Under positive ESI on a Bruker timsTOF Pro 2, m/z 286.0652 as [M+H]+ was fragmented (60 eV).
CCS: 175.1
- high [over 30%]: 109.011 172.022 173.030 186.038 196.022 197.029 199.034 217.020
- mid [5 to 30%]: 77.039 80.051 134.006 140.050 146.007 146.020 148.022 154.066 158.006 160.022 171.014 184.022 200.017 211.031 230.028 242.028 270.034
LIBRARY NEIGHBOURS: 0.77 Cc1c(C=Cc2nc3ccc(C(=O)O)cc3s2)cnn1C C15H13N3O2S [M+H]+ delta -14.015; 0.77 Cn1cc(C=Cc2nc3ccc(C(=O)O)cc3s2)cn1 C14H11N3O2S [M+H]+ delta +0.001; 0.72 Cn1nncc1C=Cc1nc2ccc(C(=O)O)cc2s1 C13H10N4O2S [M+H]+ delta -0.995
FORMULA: C14H11N3O2S
GROUPS: carboxylic acid, benzene ring, pyrazole, thiazole
SMILES: Cn1nccc1C=Cc1nc2ccc(C(=O)O)cc2s1
NAME: 2-[2-(1-methyl-1H-pyrazol-5-yl)ethenyl]-1,3-benzothiazole-6-carboxylic acid
